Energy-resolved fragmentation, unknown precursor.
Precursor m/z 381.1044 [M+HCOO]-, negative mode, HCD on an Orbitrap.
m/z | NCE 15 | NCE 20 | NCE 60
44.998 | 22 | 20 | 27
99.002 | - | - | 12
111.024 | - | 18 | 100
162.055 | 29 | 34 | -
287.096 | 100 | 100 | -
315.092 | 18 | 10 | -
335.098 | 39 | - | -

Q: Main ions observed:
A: 335.098 C15H16FN4O2S-, 315.092 C15H15N4O2S-, 287.096 C14H15N4OS-, 162.055 C9H8NO2-, 99.002 C3H3N2S-
Q: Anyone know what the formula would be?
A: C15H17FN4O2S
Q: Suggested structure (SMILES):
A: Cc1nnc(N2CC(NC(=O)C(C)Oc3ccccc3F)C2)s1
